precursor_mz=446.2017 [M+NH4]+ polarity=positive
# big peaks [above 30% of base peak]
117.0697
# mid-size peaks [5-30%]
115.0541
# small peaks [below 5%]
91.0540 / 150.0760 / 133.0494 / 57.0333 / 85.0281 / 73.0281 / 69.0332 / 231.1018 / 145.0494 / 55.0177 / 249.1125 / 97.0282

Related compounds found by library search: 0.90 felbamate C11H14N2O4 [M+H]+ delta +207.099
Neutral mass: 428.1682
Which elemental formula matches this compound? C20H28O10
What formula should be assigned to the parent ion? C20H32NO10+
Natural-product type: Shikimates and Phenylpropanoids > Phenylpropanoids (C6-C3)
Annotation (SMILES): C1(O)C(COC2OC(CO)C(O)C2O)OC(OCC=Cc2ccccc2)C(O)C1O
Putative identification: Rosarin
Most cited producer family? Crassulaceae
Instrument: Orbitrap ID-X
Collision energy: merged NCE 15/20/30/60
